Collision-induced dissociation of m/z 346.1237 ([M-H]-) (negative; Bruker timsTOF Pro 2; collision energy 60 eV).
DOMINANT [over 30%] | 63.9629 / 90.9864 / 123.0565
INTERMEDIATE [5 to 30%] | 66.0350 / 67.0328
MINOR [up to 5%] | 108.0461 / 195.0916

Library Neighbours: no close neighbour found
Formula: C17H21N3O3S
Precursor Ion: C17H20N3O3S-
Smiles: CC(c1cccc(N2CCCS2(=O)=O)c1)N(C)C(=O)c1ccc[nH]1
